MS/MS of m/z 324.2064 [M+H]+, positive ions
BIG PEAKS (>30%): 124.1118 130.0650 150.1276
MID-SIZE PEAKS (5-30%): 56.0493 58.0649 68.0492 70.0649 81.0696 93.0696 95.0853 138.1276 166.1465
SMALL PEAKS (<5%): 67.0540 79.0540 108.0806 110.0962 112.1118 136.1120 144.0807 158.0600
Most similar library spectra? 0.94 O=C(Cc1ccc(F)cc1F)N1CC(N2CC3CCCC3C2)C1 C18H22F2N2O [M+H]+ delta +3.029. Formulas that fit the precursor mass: C10H23F2N9O (-0.7 ppm), C20H25N3O (-2.0 ppm), C13H22FN9 (+2.8 ppm), C12H27ClFN7 (-2.9 ppm), C14H30ClN3O3 (+4.8 ppm); 7 CHNOPSFCl formulas within 5 ppm. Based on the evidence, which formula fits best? C20H25N3O. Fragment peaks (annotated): 150.1276 C10H16N+, 130.0650 C9H8N+, 124.1118 C8H14N+. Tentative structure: O=C(Cc1c[nH]c2ccccc12)N1CC(N2CC3CCCC3C2)C1. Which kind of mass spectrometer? Orbitrap ID-X. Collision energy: 60% (normalized).
